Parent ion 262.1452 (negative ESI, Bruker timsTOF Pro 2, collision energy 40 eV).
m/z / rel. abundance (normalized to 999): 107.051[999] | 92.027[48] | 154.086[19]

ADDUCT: [M-H]-
FORMULA: C15H21NO3
SMILES: Cc1cccc(OCCN2CCC(C)(C(=O)O)C2)c1
